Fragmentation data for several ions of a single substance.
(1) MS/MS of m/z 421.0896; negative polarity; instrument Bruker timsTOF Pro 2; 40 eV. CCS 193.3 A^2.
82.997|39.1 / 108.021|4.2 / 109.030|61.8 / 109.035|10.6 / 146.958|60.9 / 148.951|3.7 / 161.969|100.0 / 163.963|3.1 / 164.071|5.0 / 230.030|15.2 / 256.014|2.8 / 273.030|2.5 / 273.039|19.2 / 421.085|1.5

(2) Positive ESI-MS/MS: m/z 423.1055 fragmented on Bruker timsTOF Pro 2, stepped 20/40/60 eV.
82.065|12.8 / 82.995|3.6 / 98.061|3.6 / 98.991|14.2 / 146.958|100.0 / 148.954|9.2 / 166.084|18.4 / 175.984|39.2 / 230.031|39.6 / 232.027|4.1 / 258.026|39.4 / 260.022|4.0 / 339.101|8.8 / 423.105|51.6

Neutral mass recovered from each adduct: 422.0969 from 421.0896 as [M-H]-, 422.0982 from 423.1055 as [M+H]+.
Elemental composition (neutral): C19H22N2O5S2. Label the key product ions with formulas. from the [M-H]- precursor, 230.030 C9H12NO2S2-, 161.969 C4H4NO2S2-, 146.958 C4H3O2S2-, 109.030 C6H5O2-, 82.997 C4H3S-. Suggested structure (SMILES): O=C(NCC1COc2ccccc2O1)C1CCN(S(=O)(=O)c2cccs2)CC1.
